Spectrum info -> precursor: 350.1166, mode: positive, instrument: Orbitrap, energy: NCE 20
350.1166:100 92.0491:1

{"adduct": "[M+H]+", "candidate_formulas": "C19H16ClN5 (-0.3 ppm), C14H13F2N7O2 (-1.6 ppm), C17H12FN7O (+1.7 ppm); 45 CHNOPSFCl formulas within 5 ppm", "formula": "C19H16ClN5", "smiles": "Cc1cc(NCc2cccnc2)n2ncc(-c3ccc(Cl)cc3)c2n1"}
